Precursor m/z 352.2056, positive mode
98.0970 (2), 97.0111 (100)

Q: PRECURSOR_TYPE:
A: [M+H]+
Q: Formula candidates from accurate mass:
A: C18H29N3O2S (+0.8 ppm), C20H30ClNO2 (+5.2 ppm), C16H28F3N3S (+7.7 ppm), C14H25N9S (+8.4 ppm), C13H27F2N7S (-9.5 ppm); 30 CHNOPSFCl formulas within 10 ppm
Q: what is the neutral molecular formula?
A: C18H29N3O2S
Q: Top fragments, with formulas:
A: 97.0111 C5H5S+
Q: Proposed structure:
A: CC(O)C1CCN(C(=O)NCC2CCN(Cc3cccs3)CC2)C1
Q: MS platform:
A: Bruker timsTOF Pro 2
Q: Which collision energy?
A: 60 eV
Q: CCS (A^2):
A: 186.4
